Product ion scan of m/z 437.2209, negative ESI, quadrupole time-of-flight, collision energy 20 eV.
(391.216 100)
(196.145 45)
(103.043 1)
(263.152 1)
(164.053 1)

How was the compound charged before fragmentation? [M+HCOO]-. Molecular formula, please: C20H29FN4O3. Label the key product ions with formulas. 391.216 C20H28FN4O3-; 196.145 C10H18N3O-. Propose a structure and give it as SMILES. O=C(NCCc1ccc(OC)c(F)c1)N1CCN(C(=O)C2CCCN2C)CC1.
